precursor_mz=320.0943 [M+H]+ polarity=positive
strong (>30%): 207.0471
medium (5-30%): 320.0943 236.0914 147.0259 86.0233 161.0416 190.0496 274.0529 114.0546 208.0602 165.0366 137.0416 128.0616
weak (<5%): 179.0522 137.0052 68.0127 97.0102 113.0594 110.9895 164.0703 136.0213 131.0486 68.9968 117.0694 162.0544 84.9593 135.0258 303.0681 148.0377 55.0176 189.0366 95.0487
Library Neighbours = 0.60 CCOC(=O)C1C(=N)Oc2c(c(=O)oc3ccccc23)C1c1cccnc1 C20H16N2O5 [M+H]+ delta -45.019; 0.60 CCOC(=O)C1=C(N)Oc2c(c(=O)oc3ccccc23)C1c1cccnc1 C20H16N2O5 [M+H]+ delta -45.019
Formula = C16H17NO4S
Fragments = 236.0914 C12H14NO4+; 207.0471 C11H11O2S+; 161.0416 C10H9S+; 147.0259 C9H7S+; 86.0233 C3H4NO2+
Smiles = CCOC(=O)C1=C(N)OC2=C(C(=O)CCC2)C1c1cccs1
Instrument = Orbitrap ID-X
Collision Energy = NCE 20/30/60 merged
